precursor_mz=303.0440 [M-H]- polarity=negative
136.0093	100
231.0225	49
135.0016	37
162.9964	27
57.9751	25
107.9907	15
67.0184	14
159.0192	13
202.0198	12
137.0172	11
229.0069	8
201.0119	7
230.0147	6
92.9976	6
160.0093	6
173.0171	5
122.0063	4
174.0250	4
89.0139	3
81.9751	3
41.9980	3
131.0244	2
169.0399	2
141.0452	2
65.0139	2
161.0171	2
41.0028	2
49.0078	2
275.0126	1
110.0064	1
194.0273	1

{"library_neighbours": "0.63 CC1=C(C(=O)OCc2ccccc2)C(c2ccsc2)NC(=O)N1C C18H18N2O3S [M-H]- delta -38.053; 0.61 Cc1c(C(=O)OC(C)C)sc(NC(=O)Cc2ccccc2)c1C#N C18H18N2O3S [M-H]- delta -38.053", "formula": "C14H12N2O4S", "fragments": "231.0225 C11H7N2O2S-; 162.9964 C7H3N2OS-; 136.0093 C6H4N2S-; 135.0016 C6H3N2S-; 67.0184 C4H3O-", "smiles": "CCOC(=O)c1sc(NC(=O)c2ccco2)c(C#N)c1C", "instrument": "Orbitrap ID-X", "collision_energy": "NCE 60%"}
